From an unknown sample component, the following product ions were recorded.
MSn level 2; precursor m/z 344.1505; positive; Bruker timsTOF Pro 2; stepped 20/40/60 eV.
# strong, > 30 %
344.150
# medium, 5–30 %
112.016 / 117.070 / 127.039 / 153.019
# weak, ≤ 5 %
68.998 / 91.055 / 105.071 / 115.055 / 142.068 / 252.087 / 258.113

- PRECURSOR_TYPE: [M+H]+
- What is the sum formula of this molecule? C19H21NO5
- Structure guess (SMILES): COc1coc(C(=O)N2CC(c3ccccc3C)OCC2C)cc1=O
- Can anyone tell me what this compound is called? 5-methoxy-2-[5-methyl-2-(2-methylphenyl)morpholine-4-carbonyl]-4H-pyran-4-one
